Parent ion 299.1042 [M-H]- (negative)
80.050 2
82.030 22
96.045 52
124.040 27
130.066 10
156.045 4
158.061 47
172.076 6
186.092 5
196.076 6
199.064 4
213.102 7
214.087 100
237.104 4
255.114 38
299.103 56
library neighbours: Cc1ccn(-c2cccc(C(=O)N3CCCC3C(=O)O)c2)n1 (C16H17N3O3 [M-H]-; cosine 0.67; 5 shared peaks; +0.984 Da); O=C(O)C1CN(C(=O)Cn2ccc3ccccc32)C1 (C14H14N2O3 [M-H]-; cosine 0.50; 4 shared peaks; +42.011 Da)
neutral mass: 300.1110
candidate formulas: C16H16N2O4 (+1.6 ppm), C10H22Cl2N4O2 (-1.7 ppm), C15H21ClO4 (-4.5 ppm); 43 CHNOPSFCl formulas within 10 ppm
formula: C16H16N2O4
fragments: 214.087 C13H12NO2-; 158.061 C10H8NO-; 96.045 C5H6NO-
smiles: Cc1nc(C)c(C(=O)N2Cc3ccccc3CC2C(=O)O)o1
instrument: Bruker timsTOF Pro 2
collision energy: 20/40/60 eV combined
ccs: 238.6
